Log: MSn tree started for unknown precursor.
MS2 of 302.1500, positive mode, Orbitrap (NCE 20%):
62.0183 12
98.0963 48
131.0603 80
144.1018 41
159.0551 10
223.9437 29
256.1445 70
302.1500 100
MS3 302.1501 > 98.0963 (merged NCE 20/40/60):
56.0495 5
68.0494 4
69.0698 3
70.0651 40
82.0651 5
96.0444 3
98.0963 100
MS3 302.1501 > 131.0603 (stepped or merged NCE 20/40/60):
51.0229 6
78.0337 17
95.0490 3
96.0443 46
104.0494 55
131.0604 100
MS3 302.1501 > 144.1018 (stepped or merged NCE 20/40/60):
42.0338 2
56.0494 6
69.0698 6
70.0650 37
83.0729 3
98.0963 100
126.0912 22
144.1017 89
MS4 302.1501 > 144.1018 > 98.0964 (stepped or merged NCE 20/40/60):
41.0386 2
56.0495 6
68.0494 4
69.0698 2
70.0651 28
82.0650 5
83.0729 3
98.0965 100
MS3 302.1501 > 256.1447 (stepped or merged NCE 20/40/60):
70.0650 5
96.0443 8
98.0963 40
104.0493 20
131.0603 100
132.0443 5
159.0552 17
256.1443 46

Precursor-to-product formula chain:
C16H20N3O3+ -(C10H8N2O3)-> C6H12N+
C16H20N3O3+ -(C8H13NO3)-> C8H7N2+
C16H20N3O3+ -(C9H6N2O)-> C7H14NO2+ -(CH2O2)-> C6H12N+
C16H20N3O3+ -(CH2O2)-> C15H18N3O+
Which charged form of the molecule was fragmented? [M+H]+. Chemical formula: C16H19N3O3. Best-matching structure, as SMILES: CC1(C(=O)O)CCCN(C(=O)Cc2cnn3ccccc23)C1.
